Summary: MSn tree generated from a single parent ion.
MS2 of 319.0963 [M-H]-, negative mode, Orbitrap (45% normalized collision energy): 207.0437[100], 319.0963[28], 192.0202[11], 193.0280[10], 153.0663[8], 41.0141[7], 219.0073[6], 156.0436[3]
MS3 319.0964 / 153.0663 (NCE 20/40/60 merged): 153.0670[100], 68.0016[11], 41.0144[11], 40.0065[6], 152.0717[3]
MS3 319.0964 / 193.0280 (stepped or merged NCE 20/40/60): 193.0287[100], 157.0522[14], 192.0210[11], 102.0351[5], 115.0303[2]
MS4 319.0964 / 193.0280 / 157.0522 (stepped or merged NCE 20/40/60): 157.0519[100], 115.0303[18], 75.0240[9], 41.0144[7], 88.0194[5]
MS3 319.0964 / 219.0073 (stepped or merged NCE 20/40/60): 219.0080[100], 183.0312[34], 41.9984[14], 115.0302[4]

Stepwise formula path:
C15H16ClN4O2-, minus C7H10O2 gives C8H6ClN4-, minus ClH gives C8H5N4-
C15H16ClN4O2-, minus C6H12O gives C9H4ClN4O-
FORMULA: C15H17ClN4O2
SMILES: Cn1nc(-c2ccccc2Cl)nc1NC(=O)C1CCOCC1
NAME: N-[3-(2-chlorophenyl)-1-methyl-1H-1,2,4-triazol-5-yl]oxane-4-carboxamide
